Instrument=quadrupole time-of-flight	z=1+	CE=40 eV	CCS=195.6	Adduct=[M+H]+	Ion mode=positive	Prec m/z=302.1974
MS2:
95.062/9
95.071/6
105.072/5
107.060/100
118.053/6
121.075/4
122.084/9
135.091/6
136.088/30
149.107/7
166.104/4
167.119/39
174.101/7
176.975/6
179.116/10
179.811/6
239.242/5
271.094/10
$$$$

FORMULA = C16H23N5O
GROUPS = tertiary amine, piperidine, pyrimidine
SMILES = CCc1nnc(C2CCCN(Cc3cnc(C)nc3)C2C)o1
